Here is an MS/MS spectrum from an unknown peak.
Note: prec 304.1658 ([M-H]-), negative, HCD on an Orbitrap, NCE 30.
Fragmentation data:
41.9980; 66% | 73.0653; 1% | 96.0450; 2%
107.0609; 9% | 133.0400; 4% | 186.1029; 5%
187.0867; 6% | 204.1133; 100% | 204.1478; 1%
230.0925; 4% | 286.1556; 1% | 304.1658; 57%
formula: C16H23N3O3
smiles: CC(C)(C)OC(=O)N1CCC(C(=O)Nc2ccccc2N)C1
name: tert-butyl 3-[(2-aminophenyl)carbamoyl]pyrrolidine-1-carboxylate
